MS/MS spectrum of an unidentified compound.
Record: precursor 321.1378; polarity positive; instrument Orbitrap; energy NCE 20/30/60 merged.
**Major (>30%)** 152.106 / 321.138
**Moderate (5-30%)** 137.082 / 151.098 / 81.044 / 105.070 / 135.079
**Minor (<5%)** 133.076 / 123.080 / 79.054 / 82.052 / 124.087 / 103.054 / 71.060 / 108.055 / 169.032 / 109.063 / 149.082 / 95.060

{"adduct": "[M+H]+", "neutral_mass": "320.1307", "precursor_ion": "C15H21N4O2S+", "fragments": "152.106 C7H12N4+, 151.098 C7H11N4+, 137.082 C6H9N4+, 135.079 C7H9N3+, 105.070 C8H9+, 81.044 C4H5N2+", "formula": "C15H20N4O2S", "rdbe": "8", "groups": "aniline nitrogen; sulfonamide; benzene ring; pyrimidine", "smiles": "Cc1ccc(S(=O)(=O)NCc2ccnc(N(C)C)n2)cc1C"}
